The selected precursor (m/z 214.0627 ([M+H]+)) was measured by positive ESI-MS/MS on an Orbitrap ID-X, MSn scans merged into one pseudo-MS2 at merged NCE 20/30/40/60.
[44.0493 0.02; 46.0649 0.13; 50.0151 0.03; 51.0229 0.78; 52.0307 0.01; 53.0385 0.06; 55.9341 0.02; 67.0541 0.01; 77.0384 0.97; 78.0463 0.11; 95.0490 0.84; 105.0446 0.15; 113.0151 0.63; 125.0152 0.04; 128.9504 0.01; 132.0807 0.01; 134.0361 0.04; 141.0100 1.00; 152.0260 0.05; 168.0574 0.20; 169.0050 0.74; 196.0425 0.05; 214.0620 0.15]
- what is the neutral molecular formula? C10H12ClNO2
- Precursor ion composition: C10H13ClNO2+
- Annotated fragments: 169.0050 C8H6ClO2+, 168.0574 C9H11ClN+, 152.0260 C8H7ClN+, 141.0100 C7H6ClO+, 113.0151 C6H6Cl+, 78.0463 C6H6+, 77.0384 C6H5+, 46.0649 C2H8N+
- Give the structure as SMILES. CN(C)C(C(=O)O)c1ccc(Cl)cc1
